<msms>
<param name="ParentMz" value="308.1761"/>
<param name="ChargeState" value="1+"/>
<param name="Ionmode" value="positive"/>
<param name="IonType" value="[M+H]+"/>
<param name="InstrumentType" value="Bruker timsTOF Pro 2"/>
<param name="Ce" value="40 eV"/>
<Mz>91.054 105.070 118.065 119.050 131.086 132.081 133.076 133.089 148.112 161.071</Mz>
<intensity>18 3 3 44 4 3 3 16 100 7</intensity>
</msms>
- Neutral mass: 307.1685
- For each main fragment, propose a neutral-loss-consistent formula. 148.112 C10H14N+, 133.089 C9H11N+, 91.054 C7H7+
- Chemical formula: C19H21N3O
- Ring/double-bond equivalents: 11
- What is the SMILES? Cc1ccc(-c2nnc(C(C)Nc3cc(C)ccc3C)o2)cc1
